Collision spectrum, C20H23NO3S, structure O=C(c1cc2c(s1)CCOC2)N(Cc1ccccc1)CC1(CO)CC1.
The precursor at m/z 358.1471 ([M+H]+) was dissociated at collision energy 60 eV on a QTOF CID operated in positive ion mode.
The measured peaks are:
strong (>30%): 91.0553 [C7H7+] 137.0070 [C7H5OS+]
medium (5-30%): 109.0116 [C6H5S+] 167.0169 [C8H7O2S+]
weak (<5%): 106.0669 129.0709 146.0965 [C10H12N+]
Ion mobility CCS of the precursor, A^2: 191.9
